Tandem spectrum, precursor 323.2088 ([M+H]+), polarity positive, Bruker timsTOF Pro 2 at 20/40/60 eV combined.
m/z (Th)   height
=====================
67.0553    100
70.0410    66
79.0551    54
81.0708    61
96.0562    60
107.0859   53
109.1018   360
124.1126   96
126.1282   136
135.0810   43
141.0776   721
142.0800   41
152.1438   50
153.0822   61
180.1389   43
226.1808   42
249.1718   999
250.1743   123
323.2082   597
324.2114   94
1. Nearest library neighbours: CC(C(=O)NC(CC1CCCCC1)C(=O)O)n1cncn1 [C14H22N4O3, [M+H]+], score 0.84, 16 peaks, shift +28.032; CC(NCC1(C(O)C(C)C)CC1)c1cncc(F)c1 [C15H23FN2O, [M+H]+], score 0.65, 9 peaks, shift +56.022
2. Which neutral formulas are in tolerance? C13H27FN4O4 (-0.3 ppm), C15H31ClN2O3 (-2.5 ppm), C16H26N4O3 (+3.2 ppm), C9H23FN10O2 (+8.0 ppm), C21H26N2O (-9.3 ppm); 17 CHNOPSFCl formulas within 10 ppm
3. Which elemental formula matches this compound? C16H26N4O3
4. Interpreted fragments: 249.1718 C13H21N4O+, 141.0776 C5H9N4O+, 109.1018 C8H13+
5. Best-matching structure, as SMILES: CCOC(=O)C(NC(=O)C(C)n1cncn1)C1CCCCCC1
